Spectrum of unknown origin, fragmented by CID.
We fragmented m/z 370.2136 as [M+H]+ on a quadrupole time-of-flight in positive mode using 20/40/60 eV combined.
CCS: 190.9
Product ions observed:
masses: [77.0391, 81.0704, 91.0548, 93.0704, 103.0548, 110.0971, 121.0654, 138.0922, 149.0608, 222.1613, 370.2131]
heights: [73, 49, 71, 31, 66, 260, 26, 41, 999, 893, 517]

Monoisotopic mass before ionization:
369.2052
The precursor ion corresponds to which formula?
C21H28N3O3+
Annotate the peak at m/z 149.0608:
C9H9O2+
Predicted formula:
C21H27N3O3
How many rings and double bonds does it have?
10
Write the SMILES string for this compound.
C1CCC2CN(C(=O)c3cc(CC)ccc3O)CC12c1nc(C(C)C)no1
